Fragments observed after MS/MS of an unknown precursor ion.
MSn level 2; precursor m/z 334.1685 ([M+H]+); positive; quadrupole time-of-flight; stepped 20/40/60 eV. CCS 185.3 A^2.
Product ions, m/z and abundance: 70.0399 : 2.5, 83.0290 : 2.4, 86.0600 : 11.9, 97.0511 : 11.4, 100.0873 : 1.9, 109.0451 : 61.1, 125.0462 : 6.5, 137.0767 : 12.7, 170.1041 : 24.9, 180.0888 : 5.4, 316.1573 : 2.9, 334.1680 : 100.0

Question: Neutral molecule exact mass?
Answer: 333.1601
Question: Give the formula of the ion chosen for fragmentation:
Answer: C16H21FN5O2+
Question: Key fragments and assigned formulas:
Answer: 170.1041 C6H12N5O+; 137.0767 C9H10F+; 125.0462 C4H5N4O+; 109.0451 C7H6F+; 97.0511 C3H5N4+; 86.0600 C4H8NO+
Question: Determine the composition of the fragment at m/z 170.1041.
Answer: C6H12N5O+
Question: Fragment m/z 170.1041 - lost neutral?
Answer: C10H9FO
Question: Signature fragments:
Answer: 109.0451 = fluorobenzyl
Question: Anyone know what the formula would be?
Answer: C16H20FN5O2
Question: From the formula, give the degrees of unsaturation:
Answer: 9
Question: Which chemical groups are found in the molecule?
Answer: amide; benzene ring; aryl fluoride
Question: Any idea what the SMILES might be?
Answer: CCC(C(=O)Nc1ncn(CC(=O)N(C)C)n1)c1ccc(F)cc1
